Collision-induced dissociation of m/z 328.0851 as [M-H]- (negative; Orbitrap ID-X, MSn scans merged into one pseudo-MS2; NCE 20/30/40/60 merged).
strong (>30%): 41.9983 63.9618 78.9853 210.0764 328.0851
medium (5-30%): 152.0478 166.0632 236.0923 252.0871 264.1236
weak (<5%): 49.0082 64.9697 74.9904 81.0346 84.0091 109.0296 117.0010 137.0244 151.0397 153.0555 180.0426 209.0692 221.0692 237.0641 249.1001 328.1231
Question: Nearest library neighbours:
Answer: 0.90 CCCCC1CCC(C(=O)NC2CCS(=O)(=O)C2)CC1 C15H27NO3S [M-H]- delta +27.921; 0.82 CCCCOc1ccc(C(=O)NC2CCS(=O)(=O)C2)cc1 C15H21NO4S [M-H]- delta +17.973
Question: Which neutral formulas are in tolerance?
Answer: C11H17F2NO8 (+0.5 ppm), C14H19NO6S (-2.8 ppm), C11H21Cl2N3O4 (+4.5 ppm); 30 CHNOPSFCl formulas within 5 ppm
Question: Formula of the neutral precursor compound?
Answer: C14H19NO6S
Question: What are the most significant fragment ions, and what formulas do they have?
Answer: 264.1236 C14H18NO4-; 236.0923 C12H14NO4-; 210.0764 C10H12NO4-; 166.0632 C9H10O3-; 152.0478 C8H8O3-; 78.9853 CH3O2S-; 63.9618 O2S-; 41.9983 CNO-
Question: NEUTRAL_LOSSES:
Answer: O2S (sulfur dioxide) to 264.1236
Question: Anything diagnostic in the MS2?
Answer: 41.9983 = cyanate
Question: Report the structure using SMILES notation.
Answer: COc1cc(C(=O)NC2CCS(=O)(=O)C2)cc(OC)c1OC
